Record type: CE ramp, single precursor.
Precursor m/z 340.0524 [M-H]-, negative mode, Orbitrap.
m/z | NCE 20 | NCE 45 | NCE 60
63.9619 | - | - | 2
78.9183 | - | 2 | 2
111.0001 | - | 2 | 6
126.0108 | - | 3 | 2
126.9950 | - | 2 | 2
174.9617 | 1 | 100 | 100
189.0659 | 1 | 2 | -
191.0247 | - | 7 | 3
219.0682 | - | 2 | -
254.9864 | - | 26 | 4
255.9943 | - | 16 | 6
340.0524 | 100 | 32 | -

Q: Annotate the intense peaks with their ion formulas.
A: 255.9943 C9H7ClN3O2S-
Q: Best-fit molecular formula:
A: C14H16ClN3O3S
Q: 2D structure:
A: O=S(=O)(Nc1cnn(C2CCOCC2)c1)c1cccc(Cl)c1
